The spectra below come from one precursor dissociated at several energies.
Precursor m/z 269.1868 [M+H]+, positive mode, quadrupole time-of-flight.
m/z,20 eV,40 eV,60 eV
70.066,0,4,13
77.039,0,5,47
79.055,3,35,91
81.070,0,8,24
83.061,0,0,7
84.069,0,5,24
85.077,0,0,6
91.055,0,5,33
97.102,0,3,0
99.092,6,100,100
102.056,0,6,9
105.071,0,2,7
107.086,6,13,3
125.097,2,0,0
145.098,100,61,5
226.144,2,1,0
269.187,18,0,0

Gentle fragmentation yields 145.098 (C6H13N2O2+) as the main ion, while stronger fragmentation makes 99.092 (C5H11N2+) the main ion.
1. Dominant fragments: 145.098 C6H13N2O2+, 107.086 C8H11+, 99.092 C5H11N2+, 91.055 C7H7+, 84.069 C4H8N2+, 81.070 C6H9+, 79.055 C6H7+, 77.039 C6H5+
2. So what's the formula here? C14H24N2O3
3. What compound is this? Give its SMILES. C1CN(CC(=O)O)CCN1C(=O)CCC1CCCC1
4. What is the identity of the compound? 2-[4-(3-cyclopentylpropanoyl)piperazin-1-yl]acetic acid
